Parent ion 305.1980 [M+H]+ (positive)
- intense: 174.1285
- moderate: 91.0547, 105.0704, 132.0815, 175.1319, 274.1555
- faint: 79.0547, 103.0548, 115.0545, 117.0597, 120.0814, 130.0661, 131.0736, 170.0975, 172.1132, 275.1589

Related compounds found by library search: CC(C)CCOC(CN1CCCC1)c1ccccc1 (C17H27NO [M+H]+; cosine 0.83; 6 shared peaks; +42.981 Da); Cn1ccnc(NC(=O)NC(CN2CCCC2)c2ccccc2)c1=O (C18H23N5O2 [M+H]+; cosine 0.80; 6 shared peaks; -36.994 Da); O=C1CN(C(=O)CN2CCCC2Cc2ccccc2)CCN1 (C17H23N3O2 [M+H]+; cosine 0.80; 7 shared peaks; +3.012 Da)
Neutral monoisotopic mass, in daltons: 304.1899
Formulas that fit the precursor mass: C9H24N10S (+0.4 ppm), C16H24N4O2 (+2.6 ppm), C14H29N2O3P (-2.8 ppm), C15H29ClN2O2 (-3.4 ppm), C9H21FN10O (+7.7 ppm); 12 CHNOPSFCl formulas within 10 ppm
Which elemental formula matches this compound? C16H24N4O2
Main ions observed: 274.1555 C15H20N3O2+, 174.1285 C12H16N+, 105.0704 C8H9+
Identify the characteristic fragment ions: 91.0547 = benzyl/tropylium
Proposed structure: c1(C(CN2CCCC2)NCC(=O)NC(=O)NC)ccccc1
What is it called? 3-methyl-1-(2-{[1-phenyl-2-(pyrrolidin-1-yl)ethyl]amino}acetyl)urea
Instrument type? Bruker timsTOF Pro 2
CE: stepped 20/40/60 eV
Collision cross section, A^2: 177.1
